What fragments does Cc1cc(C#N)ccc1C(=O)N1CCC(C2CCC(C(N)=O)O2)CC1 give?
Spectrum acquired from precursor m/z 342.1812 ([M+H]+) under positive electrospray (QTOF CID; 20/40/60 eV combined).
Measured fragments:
mass/charge & Relative \\
89.039 & 17 \\
116.050 & 62 \\
119.086 & 3 \\
144.045 & 100 \\
164.108 & 4 \\
181.134 & 7 \\
297.160 & 19 \\
342.182 & 64 \\
